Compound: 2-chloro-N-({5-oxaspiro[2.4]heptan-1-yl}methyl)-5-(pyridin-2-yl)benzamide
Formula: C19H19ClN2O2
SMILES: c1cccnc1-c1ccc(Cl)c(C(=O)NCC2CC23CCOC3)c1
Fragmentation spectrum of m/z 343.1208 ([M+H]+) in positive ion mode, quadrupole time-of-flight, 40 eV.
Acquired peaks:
Large (above 30% of base peak): 188.027 [C11H7ClN+] / 216.022 [C12H7ClNO+]
Medium (5-30%): 77.039 [C6H5+] / 91.055 [C7H7+] / 93.070 [C7H9+] / 233.048 [C12H10ClN2O+]
CCS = 176.0
